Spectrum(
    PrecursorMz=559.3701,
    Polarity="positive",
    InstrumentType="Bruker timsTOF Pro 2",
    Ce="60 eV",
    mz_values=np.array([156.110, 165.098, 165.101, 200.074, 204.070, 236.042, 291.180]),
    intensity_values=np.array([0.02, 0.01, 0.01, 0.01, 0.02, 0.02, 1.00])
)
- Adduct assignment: [2M+Na]+
- What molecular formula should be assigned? C13H24N4O2
- Which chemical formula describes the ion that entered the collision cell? C26H48N8NaO4+
- Sum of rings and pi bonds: 4
- SMILES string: CCC(C)(C)NC(=O)NCc1noc(C(C)(C)C)n1
